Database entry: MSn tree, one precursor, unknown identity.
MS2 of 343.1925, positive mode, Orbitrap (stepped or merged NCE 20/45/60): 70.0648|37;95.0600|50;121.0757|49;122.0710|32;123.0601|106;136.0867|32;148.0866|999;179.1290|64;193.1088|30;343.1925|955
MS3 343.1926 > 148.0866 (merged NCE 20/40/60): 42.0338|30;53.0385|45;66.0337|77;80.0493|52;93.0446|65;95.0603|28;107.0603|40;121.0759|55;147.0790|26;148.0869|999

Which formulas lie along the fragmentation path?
C19H24FN4O+ -(C11H14FNO)-> C8H10N3+
Adduct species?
[M+H]+
Top-ranked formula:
C19H23FN4O
Please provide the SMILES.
Cc1ccc(N2CC(N(C)C(=O)CCc3ccc(F)c(C)c3)C2)nn1
